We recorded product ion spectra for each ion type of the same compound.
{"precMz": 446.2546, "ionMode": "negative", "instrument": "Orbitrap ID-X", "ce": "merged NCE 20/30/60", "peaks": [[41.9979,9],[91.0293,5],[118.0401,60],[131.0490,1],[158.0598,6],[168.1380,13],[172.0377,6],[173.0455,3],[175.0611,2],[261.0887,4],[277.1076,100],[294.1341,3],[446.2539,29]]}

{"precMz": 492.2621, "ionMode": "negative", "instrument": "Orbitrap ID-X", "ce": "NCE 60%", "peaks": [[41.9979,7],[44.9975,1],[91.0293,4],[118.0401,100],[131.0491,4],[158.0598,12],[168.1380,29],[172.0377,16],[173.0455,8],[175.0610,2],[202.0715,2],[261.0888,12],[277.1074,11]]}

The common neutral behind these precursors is 447.2619 from 446.2546 as [M-H]-, 447.2639 from 492.2621 as [M+HCOO]-.
Formula: C26H33N5O2
Fragments: from the [M-H]- precursor, 277.1076 C16H13N4O-; 261.0887 C16H11N3O-; 173.0455 C8H5N4O-; 118.0401 C6H4N3-; 41.9979 CNO-
Smiles: CC(C)C1CCC(C(=O)NC(Cc2ccccc2)C(=O)NCc2nnc3ccccn23)CC1
